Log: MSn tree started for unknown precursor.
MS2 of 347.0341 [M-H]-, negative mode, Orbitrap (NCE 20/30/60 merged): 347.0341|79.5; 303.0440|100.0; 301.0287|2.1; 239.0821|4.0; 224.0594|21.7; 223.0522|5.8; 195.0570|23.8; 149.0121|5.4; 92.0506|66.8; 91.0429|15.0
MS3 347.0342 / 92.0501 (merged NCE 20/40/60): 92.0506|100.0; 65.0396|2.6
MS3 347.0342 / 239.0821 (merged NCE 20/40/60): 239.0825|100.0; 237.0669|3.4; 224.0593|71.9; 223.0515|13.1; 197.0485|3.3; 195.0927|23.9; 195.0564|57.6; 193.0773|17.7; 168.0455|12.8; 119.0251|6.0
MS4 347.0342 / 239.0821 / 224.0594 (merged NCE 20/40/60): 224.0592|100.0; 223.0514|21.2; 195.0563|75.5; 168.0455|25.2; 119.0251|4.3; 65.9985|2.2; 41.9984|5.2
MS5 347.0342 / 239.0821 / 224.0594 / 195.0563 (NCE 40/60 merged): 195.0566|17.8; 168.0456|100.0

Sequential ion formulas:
C15H11N2O6S-, minus C9H5NO6S gives C6H6N-
Q: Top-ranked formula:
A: C15H12N2O6S
Q: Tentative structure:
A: Cn1c(=O)oc2cc(S(=O)(=O)Nc3ccccc3C(=O)O)ccc21
